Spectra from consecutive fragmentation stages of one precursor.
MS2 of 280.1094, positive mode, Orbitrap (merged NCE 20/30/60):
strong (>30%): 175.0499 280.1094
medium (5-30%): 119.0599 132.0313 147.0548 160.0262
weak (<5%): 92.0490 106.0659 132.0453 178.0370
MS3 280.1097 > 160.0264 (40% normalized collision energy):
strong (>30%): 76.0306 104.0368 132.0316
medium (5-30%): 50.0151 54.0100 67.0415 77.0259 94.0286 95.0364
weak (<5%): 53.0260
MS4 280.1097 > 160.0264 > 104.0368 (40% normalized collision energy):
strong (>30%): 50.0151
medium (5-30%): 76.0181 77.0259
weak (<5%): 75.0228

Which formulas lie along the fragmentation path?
C13H15FN3O3+ -(C5H11FNO)-> C8H4N2O2+ -(C2O2)-> C6H4N2+
{"adduct": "[M+H]+", "formula": "C13H14FN3O3", "smiles": "C1N(C(=O)c2cnn3c(OC)cccc23)CC1(F)CO", "name": "(3-fluoro-1-{7-methoxypyrazolo[1,5-a]pyridine-3-carbonyl}azetidin-3-yl)methanol"}
